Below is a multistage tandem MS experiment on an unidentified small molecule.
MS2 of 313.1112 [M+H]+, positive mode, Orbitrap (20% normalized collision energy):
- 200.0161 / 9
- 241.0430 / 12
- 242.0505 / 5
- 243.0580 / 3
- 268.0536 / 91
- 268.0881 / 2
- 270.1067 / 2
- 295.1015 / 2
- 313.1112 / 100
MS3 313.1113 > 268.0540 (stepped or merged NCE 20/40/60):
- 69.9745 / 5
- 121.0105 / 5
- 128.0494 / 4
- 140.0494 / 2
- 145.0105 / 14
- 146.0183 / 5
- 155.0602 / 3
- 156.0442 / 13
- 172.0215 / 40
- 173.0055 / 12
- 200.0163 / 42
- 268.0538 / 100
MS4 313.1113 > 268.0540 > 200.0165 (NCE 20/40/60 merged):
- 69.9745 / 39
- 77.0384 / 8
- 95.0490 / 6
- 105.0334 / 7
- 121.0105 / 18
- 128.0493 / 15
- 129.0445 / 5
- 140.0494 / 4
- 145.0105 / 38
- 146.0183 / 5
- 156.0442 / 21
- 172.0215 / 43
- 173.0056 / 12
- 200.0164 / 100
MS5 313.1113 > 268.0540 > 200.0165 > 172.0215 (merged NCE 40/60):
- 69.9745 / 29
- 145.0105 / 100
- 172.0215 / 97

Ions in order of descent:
C16H17N4OS+ -(C2H7N)-> C14H10N3OS+
What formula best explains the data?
C16H16N4OS
Can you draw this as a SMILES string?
Cc1nc2sc(-c3ccccc3)cc2c(=O)n1N=CN(C)C
